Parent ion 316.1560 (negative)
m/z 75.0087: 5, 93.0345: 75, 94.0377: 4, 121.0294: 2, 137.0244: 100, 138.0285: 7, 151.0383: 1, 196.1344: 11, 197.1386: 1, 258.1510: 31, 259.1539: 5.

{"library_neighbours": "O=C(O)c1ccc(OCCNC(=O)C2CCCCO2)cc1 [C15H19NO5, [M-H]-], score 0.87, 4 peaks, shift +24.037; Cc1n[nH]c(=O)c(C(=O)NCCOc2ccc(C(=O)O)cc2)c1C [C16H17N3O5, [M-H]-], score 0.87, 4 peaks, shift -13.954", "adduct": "[M-H]-", "formula": "C18H23NO4", "smiles": "CC(NC(=O)COC(=O)c1ccccc1O)C1CC2CCC1C2", "instrument": "Bruker timsTOF Pro 2", "collision_energy": "40 eV", "ccs": "175.9"}
